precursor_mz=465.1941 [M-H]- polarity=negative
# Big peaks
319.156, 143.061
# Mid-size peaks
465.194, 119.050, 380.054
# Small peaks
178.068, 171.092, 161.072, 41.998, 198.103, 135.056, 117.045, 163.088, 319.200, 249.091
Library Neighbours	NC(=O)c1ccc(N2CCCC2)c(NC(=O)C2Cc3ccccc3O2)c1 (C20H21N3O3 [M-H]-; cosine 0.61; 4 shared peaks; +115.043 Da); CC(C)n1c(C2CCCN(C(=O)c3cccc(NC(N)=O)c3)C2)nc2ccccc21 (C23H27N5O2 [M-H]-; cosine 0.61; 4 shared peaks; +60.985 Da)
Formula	C28H26N4O3
Fragments	319.156 C19H19N4O-; 171.092 C11H11N2-; 143.061 C9H7N2-; 119.050 C8H7O-
Diagnostic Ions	41.998 = cyanate
Groups	amide, benzene ring, pyridine, piperidine
Smiles	O=C(Nc1cccc(C(=O)N2CCC(c3c[nH]c4ncccc34)CC2)c1)C1Cc2ccccc2O1
Instrument	Orbitrap ID-X
Collision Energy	NCE 20/30/60 merged
